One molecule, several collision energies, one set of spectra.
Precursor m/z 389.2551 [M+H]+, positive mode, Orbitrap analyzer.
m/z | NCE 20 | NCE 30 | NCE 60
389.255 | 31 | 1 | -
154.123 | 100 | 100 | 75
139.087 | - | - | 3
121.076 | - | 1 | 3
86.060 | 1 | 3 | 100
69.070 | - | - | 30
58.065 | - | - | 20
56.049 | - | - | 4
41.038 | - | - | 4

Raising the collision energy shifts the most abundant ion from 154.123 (C9H16NO+) to 86.060 (C4H8NO+).
Formula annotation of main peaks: 154.123 C9H16NO+, 86.060 C4H8NO+, 69.070 C5H9+, 58.065 C3H8N+
Assigned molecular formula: C21H32N4O3
Can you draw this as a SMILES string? CN(C)c1ncccc1OC1CCN(C(=O)C2COCCN2CC2CCC2)C1
Substance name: 3-({1-[4-(cyclobutylmethyl)morpholine-3-carbonyl]pyrrolidin-3-yl}oxy)-N,N-dimethylpyridin-2-amine
